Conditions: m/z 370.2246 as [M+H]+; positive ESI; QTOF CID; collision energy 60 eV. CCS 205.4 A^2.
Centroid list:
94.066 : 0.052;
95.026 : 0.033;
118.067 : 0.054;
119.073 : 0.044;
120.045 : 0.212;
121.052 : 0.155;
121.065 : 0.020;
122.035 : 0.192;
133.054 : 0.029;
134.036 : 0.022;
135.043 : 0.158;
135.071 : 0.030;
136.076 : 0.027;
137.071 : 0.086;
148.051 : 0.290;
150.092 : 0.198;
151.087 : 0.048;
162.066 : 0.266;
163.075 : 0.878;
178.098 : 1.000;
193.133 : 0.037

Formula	C20H27N5O2
Smiles	COc1ccccc1N1CCN(C(=O)Nc2cnc(C(C)(C)C)nc2)CC1
